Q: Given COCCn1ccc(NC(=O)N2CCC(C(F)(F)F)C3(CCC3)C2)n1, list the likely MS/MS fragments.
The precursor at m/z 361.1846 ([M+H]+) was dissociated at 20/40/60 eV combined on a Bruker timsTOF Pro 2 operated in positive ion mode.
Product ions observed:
intense (30-100%): 361.1864 [C16H24F3N4O2+] 168.0775 [C7H10N3O2+]. moderate (5-30%): 136.0515 194.1159 [C9H15F3N+] 154.1035 135.0433. faint (0-5%): 115.0364.
Ion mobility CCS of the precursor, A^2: 182.7
